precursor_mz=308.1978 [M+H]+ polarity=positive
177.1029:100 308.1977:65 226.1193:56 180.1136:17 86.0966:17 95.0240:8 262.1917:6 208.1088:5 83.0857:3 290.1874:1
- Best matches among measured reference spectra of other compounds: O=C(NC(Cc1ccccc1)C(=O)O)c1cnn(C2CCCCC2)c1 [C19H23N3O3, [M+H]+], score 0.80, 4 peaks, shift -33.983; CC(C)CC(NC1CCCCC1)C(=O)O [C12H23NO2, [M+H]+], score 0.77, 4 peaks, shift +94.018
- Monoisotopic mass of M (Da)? 307.1896
- Formula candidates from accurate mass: C16H25N3O3 (+3.0 ppm), C11H26ClN7O (+5.8 ppm), C13H29N3O3S (-7.9 ppm); 14 CHNOPSFCl formulas within 10 ppm
- Suggest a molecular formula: C16H25N3O3
- What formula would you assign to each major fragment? 262.1917 C15H24N3O+, 226.1193 C10H16N3O3+, 208.1088 C10H14N3O2+, 180.1136 C9H14N3O+, 177.1029 C10H13N2O+, 95.0240 C4H3N2O+, 86.0966 C5H12N+
- Can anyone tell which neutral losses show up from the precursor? CH2O2 (formic acid (or H2O + CO)) to 262.1917
- Elucidated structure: CC(C)(C)C(NC(=O)c1cnn(C2CCCCC2)c1)C(=O)O
- Instrument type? Bruker timsTOF Pro 2
- Collision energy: 20 eV
- Collision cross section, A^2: 185.9
